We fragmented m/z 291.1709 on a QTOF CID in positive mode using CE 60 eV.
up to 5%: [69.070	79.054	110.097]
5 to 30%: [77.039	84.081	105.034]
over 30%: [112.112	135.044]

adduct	[M+H]+
diagnostic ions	135.044 = methylenedioxybenzyl or methoxybenzoyl, 84.081 = tetrahydropyridinium (piperidine type), 77.039 = phenyl
formula	C16H22N2O3
groups	amide, tertiary amine, benzene ring, piperidine
smiles	CC(C(=O)NCc1ccc2c(c1)OCO2)N1CCCCC1
